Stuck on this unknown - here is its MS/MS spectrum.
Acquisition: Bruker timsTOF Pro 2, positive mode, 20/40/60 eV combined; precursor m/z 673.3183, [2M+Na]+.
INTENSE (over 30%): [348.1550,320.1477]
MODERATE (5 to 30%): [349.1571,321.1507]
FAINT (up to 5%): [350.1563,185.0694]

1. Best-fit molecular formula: C16H19N7O
2. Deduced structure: Cc1ccccc1-c1nnn(CC(=O)Nc2c(C)nn(C)c2C)n1
